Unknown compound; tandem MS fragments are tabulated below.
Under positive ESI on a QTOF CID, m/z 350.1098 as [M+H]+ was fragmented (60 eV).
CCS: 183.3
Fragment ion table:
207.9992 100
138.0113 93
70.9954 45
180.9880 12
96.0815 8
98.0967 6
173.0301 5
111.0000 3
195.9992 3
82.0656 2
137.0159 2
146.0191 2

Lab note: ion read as [M+H]+, so M = 350.1098 - 1.0073 = 349.1025 Da.
Formula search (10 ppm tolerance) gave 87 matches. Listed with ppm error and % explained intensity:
C12H17F2N5O3S +1.5 ppm, 100%
C15H19N5OS2 -1.7 ppm, 100%
C17H20ClN3OS +2.8 ppm, 100%
C16H20N3O2PS +3.3 ppm, 100%
Tied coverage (C17H20ClN3OS / C15H19N5OS2). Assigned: C17H20ClN3OS | +2.8 ppm | RDBE 9
Assign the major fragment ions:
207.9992 C10H7ClNS+, loss of C7H14N2O
173.0301 C10H7NS+, loss of C7H14ClN2O
111.0000 C6H4Cl+, loss of C11H17N3OS
98.0967 C6H12N+, loss of C11H9ClN2OS
96.0815 C6H10N+, loss of C11H11ClN2OS
The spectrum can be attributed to 1-{[2-(4-chlorophenyl)-1,3-thiazol-4-yl]methyl}-2-methylpiperidine-2-carboxamide, C17H20ClN3OS, CC1(C(N)=O)CCCCN1Cc1csc(-c2ccc(Cl)cc2)n1.
